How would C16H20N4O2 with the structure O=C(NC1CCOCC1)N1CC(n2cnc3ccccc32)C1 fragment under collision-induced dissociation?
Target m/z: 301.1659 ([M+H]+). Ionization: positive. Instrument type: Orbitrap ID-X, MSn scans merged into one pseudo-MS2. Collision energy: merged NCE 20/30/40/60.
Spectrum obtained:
faint: 92.0494 [C6H6N+]	183.1128 [C9H15N2O2+]	145.0761 [C9H9N2+] | moderate: 119.0603 [C7H7N2+]	65.0385 [C5H5+] | intense: 301.1661 [C16H21N4O2+]	56.0493 [C3H6N+]
